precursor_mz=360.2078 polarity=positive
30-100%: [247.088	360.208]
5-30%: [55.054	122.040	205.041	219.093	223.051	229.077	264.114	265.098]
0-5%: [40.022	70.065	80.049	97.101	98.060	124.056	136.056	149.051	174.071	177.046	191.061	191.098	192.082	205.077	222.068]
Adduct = [M+H]+
Candidate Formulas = C20H26FN3O2 (-1.1 ppm), C15H29F4N3S (-3.6 ppm), C14H32Cl2FN5 (-3.8 ppm); 19 CHNOPSFCl formulas within 5 ppm
Formula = C20H26FN3O2
Fragments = 265.098 C16H13N2O2+; 264.114 C13H15FN3O2+; 247.088 C13H12FN2O2+; 229.077 C13H10FN2O+; 223.051 C13H7N2O2+; 219.093 C12H12FN2O+; 205.041 C10H6FN2O2+; 55.054 C4H7+
Smiles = CCCOc1cn(-c2ccc(F)cc2)nc1C(=O)NC1CCCCC1C
Instrument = Orbitrap ID-X
Collision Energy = stepped or merged NCE 20/30/60
